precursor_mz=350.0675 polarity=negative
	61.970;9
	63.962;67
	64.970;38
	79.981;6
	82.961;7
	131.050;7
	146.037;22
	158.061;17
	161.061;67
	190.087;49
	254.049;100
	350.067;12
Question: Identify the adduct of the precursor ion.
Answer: [M-H]-
Question: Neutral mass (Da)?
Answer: 351.0752
Question: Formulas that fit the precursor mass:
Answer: C17H13ClF3N3 (-0.7 ppm), C14H16F3NO4S (-1.2 ppm), C15H9F4N5O (+1.3 ppm), C11H11FN9O2P (-2.7 ppm); 50 CHNOPSFCl formulas within 5 ppm
Question: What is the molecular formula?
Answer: C14H16F3NO4S
Question: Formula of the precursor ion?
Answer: C14H15F3NO4S-
Question: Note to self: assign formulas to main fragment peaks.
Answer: 254.049 C11H12NO4S-, 190.087 C11H12NO2-, 161.061 C10H9O2-, 64.970 HO2S-, 63.962 O2S-
Question: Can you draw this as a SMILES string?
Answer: c1c(C(CNS(=O)(=O)CCC(F)(F)F)OC)oc2ccccc12
Question: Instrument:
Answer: Orbitrap ID-X, MSn scans merged into one pseudo-MS2
Question: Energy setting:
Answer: merged NCE 15/20/40/60
